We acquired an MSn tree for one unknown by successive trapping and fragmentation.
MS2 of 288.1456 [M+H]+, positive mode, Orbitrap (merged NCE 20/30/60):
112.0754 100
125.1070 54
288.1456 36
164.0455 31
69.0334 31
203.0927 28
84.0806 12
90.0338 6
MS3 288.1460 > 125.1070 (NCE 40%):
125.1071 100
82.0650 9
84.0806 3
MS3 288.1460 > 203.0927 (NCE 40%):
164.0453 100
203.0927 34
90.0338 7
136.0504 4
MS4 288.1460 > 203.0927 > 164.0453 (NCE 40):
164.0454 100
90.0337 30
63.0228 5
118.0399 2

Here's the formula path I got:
C14H18N5O2+ -(C7H5N3O2)-> C7H13N2+
C14H18N5O2+ -(C4H7NO)-> C10H11N4O+
Formula	C14H17N5O2
Smiles	CN(CCN1CCCC1=O)C(=O)c1cccc2ncnn12
